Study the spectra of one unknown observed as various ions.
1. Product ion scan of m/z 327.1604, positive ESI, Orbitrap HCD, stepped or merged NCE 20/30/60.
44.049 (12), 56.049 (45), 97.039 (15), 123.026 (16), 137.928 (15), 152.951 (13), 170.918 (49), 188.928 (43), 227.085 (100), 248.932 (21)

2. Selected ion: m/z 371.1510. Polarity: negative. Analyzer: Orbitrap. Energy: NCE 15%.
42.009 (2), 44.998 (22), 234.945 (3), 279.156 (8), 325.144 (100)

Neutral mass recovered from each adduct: 326.1531 from 327.1604 as [M+H]+, 326.1528 from 371.1510 as [M+HCOO]-.
Formula: C13H22N6O2S
Fragments: from the [M+HCOO]- precursor, 325.144 C13H21N6O2S-, 279.156 C12H19N6O2-
Name: N-(3-Azidopropyl)biotinamide
Smiles: C(CCC1SCC2NC(=O)NC21)CC(=O)NCCCN=[N+]=[N-]
